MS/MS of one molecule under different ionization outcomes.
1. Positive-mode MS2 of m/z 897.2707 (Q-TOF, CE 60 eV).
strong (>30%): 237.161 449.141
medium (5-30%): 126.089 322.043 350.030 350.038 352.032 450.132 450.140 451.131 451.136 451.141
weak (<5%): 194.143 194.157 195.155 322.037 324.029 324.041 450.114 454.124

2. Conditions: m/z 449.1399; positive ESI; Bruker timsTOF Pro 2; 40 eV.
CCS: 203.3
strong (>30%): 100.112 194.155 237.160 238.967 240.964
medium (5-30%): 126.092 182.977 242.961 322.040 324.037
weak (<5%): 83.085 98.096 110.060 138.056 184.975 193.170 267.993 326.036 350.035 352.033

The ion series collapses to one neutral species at 448.1317 from 897.2707 as [2M+H]+, 448.1326 from 449.1399 as [M+H]+.
Q: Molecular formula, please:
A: C23H26Cl2N2O3
Q: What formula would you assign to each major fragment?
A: from the [2M+H]+ precursor, 237.161 C13H21N2O2+
Q: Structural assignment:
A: O=C(c1ccc(-c2cccc(Cl)c2Cl)o1)N1CCC(C(=O)N2CCCCCC2)CC1
